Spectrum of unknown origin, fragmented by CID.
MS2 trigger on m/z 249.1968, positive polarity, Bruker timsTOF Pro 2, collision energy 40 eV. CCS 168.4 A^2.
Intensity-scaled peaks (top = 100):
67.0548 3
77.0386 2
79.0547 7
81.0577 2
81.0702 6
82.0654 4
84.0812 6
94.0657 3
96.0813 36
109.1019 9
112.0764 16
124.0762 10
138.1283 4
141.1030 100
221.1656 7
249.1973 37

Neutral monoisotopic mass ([M+H]+): 249.1968 - 1.0073 = 248.1895 Da
For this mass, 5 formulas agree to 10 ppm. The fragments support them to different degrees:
C12H25FN2O2 -1.9 ppm, 3%
C15H24N2O +2.7 ppm, 100%
C8H21FN8 +8.9 ppm, 30%
The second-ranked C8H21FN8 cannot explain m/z 141.1030, whereas C15H24N2O assigns it as C7H13N2O+.
Selected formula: C15H24N2O (error +2.7 ppm, RDBE 5).
Working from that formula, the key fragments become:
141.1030 C7H13N2O+, loss of C8H12
124.0762 C7H10NO+, loss of C8H15N
112.0764 C6H10NO+, loss of C9H15N
109.1019 C8H13+, loss of C7H12N2O
96.0813 C6H10N+, loss of C9H15NO
The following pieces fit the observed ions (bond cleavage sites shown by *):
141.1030 *NC(=O)C12CCN(CC1)C2
124.0762 *C(=O)C12CCN(CC1)C2
109.1019 *C1(C2CCC2)CCC1
96.0813 *C12CCN(CC1)C2
Output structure O=C(NC1(C2CCC2)CCC1)C12CCN(CC1)C2, formula C15H24N2O.
